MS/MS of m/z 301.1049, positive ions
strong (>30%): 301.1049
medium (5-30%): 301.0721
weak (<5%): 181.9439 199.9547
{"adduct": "[M+Na]+", "candidate_formulas": "C11H14F4N4 (+0.8 ppm), C15H18O5 (+0.9 ppm), C12H19FO6 (-3.2 ppm), C16H14N4O (-3.9 ppm), C10H19ClN4O3 (+4.0 ppm); 12 CHNOPSFCl formulas within 5 ppm", "formula": "C15H18O5", "instrument": "Orbitrap ID-X", "collision_energy": "20% (normalized)"}
